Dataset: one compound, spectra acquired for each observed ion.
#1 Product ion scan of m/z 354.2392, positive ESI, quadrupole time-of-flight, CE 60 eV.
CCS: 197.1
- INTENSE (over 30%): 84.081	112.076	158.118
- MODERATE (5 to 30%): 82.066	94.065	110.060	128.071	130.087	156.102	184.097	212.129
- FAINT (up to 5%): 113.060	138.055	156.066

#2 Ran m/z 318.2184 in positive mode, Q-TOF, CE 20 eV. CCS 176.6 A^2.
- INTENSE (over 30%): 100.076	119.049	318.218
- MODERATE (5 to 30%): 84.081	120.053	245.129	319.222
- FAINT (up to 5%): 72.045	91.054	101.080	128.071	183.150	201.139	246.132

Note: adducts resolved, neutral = 353.2319 from 354.2392 as [M+H]+; 353.2323 from 318.2184 as [M+H-2H2O]+.
1. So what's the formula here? C18H31N3O4
2. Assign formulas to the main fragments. from the [M+H]+ precursor, 212.129 C11H18NO3+, 158.118 C8H16NO2+, 128.071 C6H10NO2+, 112.076 C6H10NO+, 84.081 C5H10N+
3. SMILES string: CCOC(=O)C1CCN(C(=O)CCNC(=O)NC2CCCCC2)CC1
4. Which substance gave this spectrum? ethyl 1-{3-[(cyclohexylcarbamoyl)amino]propanoyl}piperidine-4-carboxylate
